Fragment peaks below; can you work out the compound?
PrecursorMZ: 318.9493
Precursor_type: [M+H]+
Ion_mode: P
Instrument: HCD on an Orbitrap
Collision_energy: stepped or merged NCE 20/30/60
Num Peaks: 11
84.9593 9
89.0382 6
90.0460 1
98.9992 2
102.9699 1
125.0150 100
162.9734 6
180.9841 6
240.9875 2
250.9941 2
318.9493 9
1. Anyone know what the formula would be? C10H8ClIN2
2. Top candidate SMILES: Clc1ccccc1Cn1cc(I)cn1
